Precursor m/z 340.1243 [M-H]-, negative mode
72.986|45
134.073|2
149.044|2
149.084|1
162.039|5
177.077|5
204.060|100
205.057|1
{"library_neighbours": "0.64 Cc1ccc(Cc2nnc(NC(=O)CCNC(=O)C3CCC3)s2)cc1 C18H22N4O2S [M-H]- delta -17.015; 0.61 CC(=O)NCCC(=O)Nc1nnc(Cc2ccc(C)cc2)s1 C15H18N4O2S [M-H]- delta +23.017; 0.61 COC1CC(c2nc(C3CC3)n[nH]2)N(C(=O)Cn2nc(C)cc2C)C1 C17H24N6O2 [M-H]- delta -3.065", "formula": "C17H19N5OS", "groups": "nitrile, urea, benzene ring", "smiles": "N(C(=O)Nc1nnc(Cc2ccc(C)cc2)s1)C1CCCC1C#N", "instrument": "Bruker timsTOF Pro 2", "collision_energy": "40 eV", "ccs": "193.0"}
